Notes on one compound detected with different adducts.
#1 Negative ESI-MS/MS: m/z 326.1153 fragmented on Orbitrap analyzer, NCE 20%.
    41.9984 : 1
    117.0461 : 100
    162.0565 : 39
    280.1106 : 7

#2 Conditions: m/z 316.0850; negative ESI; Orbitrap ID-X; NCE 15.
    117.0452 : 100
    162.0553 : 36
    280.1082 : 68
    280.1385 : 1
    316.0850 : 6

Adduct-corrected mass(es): 281.1171 from 326.1153 as [M+HCOO]-, 281.1156 from 316.0850 as [M+Cl]-.
FORMULA: C16H15N3O2
FRAGMENTS: from the [M+Cl]- precursor, 280.1082 C16H14N3O2-; 162.0553 C9H8NO2-; 117.0452 C7H5N2-
SMILES: c1ccccc1C(O)CNC(=O)Nc1ccc(C#N)cc1
